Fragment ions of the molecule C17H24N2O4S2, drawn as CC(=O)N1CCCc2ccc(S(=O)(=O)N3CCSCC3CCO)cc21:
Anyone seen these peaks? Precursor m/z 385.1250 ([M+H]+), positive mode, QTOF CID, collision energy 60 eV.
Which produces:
68.050   10% [C4H6N+]
85.011   10% [C4H5S+]
86.006   14% [C3H4NS+]
100.022   9% [C4H6NS+]
101.030   99% [C4H7NS+]
104.050   8% [C7H6N+]
105.070   17% [C8H9+]
117.058   20% [C8H7N+]
118.064   13% [C8H8N+]
130.065   9% [C9H8N+]
131.073   14% [C9H9N+]
132.081   73% [C9H10N+]
146.061   90% [C9H8NO+]
174.092   100% [C11H12NO+]
180.048   22% [C9H10NOS+]
222.059   9% [C11H12NO2S+]
